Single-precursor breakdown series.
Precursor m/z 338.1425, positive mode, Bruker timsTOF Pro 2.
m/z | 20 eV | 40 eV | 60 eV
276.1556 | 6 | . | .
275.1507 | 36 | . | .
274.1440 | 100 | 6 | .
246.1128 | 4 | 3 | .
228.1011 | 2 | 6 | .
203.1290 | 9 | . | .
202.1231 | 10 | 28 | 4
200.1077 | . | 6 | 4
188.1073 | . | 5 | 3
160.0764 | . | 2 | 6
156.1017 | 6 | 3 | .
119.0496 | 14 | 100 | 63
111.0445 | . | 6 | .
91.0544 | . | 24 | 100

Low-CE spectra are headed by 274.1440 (C16H20NO3+); high-CE spectra are headed by 91.0544 (C7H7+).
Adduct: [M+H]+
Fragments: 274.1440 C16H20NO3+; 202.1231 C13H16NO+; 119.0496 C8H7O+; 91.0544 C7H7+
Formula: C17H23NO4S
Smiles: C1(C(=O)OCC)(S(C)=O)CCN(C(=O)c2ccccc2C)CC1
